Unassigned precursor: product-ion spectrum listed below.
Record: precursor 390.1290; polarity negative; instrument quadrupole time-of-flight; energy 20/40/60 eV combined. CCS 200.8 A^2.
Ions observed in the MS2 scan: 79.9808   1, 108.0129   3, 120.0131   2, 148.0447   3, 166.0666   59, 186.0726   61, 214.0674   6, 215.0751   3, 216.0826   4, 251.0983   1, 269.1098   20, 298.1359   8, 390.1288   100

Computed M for [M-H]-: 390.1290 + 1.0073 = 391.1363
123 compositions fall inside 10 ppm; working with C19H22FN3O3S (-0.8 ppm; RDBE 10).
Annotated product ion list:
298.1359 C17H17FN3O-, loss of C2H4O2S
269.1098 C16H14FN2O-, loss of C3H7NO2S
214.0674 C13H9FNO-, loss of C6H12N2O2S
186.0726 C12H9FN-, loss of C7H12N2O3S
166.0666 C12H8N-, loss of C7H13FN2O3S
It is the C19H22FN3O3S compound drawn as c1c(C2CC2)nc2ccc(F)cc2c1C(=O)NCC1CN(S(=O)(=O)CC)C1.
